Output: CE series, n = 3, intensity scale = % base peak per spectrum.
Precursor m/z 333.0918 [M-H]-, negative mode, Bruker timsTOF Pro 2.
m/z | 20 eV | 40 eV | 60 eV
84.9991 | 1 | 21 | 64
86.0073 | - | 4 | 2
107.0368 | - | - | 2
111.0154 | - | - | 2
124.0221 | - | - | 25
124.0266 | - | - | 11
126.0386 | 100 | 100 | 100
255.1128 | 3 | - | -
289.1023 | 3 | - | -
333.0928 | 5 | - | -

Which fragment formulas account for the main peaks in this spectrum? 126.0386 C6H8NS-, 124.0221 C6H6NS-, 84.9991 C3H3NS-
Elemental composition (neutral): C16H18N2O4S
2D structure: CCc1nc(CC(=O)NCc2ccc(OC)c(C(=O)O)c2)cs1
